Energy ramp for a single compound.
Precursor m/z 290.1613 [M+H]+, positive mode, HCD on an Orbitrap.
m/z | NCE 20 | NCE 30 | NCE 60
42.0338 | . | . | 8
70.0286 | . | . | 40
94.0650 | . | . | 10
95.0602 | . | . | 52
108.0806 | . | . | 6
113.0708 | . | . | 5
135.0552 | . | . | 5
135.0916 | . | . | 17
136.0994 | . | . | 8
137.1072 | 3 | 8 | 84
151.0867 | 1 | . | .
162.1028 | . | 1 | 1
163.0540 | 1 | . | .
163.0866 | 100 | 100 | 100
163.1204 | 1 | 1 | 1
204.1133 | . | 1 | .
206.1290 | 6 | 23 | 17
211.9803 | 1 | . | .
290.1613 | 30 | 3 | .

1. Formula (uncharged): C14H19N5O2
2. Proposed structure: C1CCCc2c1nn(C)c2C(=O)NC(C)c1nc(C)no1
